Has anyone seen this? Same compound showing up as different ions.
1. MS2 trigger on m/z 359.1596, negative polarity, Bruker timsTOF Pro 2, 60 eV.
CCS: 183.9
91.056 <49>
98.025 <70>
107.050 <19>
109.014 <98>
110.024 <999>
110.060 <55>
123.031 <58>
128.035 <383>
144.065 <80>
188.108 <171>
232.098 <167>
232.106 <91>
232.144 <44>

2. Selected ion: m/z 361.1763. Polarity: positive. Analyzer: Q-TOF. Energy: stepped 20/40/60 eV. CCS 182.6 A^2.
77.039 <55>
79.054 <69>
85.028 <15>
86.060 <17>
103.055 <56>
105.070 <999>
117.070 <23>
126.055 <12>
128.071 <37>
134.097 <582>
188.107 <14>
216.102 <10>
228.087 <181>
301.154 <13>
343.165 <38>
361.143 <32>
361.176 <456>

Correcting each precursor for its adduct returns 360.1669 from 359.1596 as [M-H]-; 360.1690 from 361.1763 as [M+H]+.
Which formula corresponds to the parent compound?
C19H24N2O5
Assign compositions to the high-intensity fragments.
from the [M+H]+ precursor, 228.087 C10H14NO5+, 134.097 C9H12N+, 105.070 C8H9+, 103.055 C8H7+, 79.054 C6H7+
Molecular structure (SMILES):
O=C(O)CC1CN(C(=O)C2CC(=O)N(CCc3ccccc3)C2)CCO1
